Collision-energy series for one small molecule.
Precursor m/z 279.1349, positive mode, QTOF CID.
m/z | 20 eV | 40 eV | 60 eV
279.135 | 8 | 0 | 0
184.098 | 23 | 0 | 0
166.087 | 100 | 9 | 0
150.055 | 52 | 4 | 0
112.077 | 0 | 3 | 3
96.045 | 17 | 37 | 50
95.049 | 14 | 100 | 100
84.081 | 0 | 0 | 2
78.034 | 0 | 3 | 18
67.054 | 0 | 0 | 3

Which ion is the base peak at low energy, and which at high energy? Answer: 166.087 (C9H12NO2+) and 95.049 (C6H7O+), respectively.
{"adduct": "[M+H]+", "formula": "C14H18N2O4", "smiles": "O=C(CCn1ccccc1=O)NC1CCCC1C(=O)O"}
